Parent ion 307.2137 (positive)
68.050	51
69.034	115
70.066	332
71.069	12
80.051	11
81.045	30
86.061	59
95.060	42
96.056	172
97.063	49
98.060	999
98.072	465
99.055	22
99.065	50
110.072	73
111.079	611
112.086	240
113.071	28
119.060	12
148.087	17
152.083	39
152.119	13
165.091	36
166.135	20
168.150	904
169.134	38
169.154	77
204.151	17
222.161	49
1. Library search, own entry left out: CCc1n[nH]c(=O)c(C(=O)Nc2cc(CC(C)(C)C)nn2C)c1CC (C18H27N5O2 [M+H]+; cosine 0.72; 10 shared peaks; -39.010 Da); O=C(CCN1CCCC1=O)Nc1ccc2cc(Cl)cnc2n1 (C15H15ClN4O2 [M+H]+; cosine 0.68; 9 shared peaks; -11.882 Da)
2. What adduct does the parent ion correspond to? [M+H]+
3. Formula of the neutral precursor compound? C16H26N4O2
4. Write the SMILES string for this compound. Cn1nc(CC(C)(C)C)cc1NC(=O)CCN1CCCC1=O
5. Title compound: N-[3-(2,2-dimethylpropyl)-1-methyl-1H-pyrazol-5-yl]-3-(2-oxopyrrolidin-1-yl)propanamide
6. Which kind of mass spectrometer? Bruker timsTOF Pro 2
7. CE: 60 eV
8. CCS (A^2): 179.9
